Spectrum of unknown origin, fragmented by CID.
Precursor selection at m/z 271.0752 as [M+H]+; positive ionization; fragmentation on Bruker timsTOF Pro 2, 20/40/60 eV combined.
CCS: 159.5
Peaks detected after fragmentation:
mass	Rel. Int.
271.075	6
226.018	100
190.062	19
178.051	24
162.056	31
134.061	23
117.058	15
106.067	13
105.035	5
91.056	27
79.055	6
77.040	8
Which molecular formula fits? C11H14N2O4S
Write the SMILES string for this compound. CN(C)S(=O)(=O)c1ccc(N2CCOC2=O)cc1
